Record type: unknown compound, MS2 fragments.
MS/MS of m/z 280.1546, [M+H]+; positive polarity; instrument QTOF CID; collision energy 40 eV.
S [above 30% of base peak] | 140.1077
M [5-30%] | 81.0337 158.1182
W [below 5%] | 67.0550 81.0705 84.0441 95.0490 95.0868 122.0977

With [M+H]+ as the ion type, we get M = 280.1546 - 1.0073 = 279.1473.
Within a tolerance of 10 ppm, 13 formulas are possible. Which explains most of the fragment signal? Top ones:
C15H21NO4 +1.0 ppm, 100%
C8H21N7O2S -1.5 ppm, 100%
C9H22N5O3P +4.6 ppm, 100%
C8H18FN7O3 +6.5 ppm, 100%
C13H18FN5O -7.9 ppm, 100%
Rather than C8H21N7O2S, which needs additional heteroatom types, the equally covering C15H21NO4 is selected (+1.0 ppm, RDBE 6).
Proposed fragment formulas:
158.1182 C8H16NO2+, loss of C7H6O2
140.1077 C8H14NO+, loss of C7H8O3
81.0337 C5H5O+, loss of C10H17NO3
The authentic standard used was 3-{1-[3-(furan-2-yl)propanoyl]piperidin-2-yl}propanoic acid, C15H21NO4, SMILES C1CCC(CCC(=O)O)N(C(=O)CCc2ccco2)C1.
